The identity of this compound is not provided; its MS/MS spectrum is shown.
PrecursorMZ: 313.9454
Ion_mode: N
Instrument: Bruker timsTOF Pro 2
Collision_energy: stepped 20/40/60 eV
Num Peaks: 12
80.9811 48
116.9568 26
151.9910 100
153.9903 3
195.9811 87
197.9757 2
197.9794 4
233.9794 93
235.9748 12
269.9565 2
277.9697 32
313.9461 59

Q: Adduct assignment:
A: [M-H]-
Q: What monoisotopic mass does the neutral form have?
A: 314.9524
Q: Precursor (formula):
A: C12H6Cl2NO3S-
Q: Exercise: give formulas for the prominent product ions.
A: 233.9794 C11H5ClNOS-; 195.9811 C8H3ClNO3-; 151.9910 C7H3ClNO-
Q: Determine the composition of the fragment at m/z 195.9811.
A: C8H3ClNO3-
Q: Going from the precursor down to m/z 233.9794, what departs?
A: CHClO2
Q: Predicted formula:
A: C12H7Cl2NO3S
Q: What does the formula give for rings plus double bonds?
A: 9
Q: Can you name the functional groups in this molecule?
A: carboxylic acid, amide, benzene ring, thiophene, aryl chloride
Q: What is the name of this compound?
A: 4-chloro-3-(5-chlorothiophene-2-amido)benzoic acid
Q: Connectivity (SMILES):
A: C(=O)(Nc1cc(C(=O)O)ccc1Cl)c1ccc(Cl)s1
